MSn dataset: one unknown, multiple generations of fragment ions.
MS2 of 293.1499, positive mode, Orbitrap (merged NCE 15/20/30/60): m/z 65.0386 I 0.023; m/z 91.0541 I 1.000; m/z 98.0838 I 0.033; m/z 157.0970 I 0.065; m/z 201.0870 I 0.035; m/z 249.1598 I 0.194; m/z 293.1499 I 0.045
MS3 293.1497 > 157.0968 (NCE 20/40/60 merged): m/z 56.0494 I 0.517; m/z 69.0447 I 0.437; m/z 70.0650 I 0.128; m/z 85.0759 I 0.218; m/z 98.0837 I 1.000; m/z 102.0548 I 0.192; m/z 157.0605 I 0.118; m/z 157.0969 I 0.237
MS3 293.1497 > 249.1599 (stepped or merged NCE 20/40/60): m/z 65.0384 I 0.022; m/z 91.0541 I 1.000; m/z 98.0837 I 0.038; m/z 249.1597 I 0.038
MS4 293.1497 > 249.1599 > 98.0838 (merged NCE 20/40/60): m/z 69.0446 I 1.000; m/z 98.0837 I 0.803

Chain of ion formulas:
C15H21N2O4+ -(C8H8O2)-> C7H13N2O2+
C15H21N2O4+ -(CO2)-> C14H21N2O2+ -(C9H11O2)-> C5H10N2+
Adduct: [M+H]+
Formula: C15H20N2O4
Smiles: O=C(O)CN1CCCN(C(=O)OCc2ccccc2)CC1
